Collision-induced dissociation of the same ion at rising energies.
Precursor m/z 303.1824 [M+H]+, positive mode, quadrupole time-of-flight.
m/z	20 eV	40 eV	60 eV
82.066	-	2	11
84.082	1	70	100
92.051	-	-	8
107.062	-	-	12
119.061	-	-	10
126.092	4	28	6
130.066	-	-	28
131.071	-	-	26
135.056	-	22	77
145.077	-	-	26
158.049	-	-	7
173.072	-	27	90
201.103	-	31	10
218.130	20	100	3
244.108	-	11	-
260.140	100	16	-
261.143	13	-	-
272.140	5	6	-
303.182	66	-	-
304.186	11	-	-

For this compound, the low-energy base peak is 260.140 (C14H18N3O2+) and the high-energy base peak is 84.082 (C5H10N+).
fragments: 260.140 C14H18N3O2+, 244.108 C13H14N3O2+, 218.130 C12H16N3O+, 201.103 C12H13N2O+, 173.072 C10H9N2O+, 145.077 C9H9N2+, 135.056 C7H7N2O+, 126.092 C7H12NO+
formula: C16H22N4O2
smiles: CNCCC(=O)N1CCC(n2c(=O)[nH]c3ccccc32)CC1
name: 1-{1-[3-(methylamino)propanoyl]piperidin-4-yl}-2,3-dihydro-1H-1,3-benzodiazol-2-one
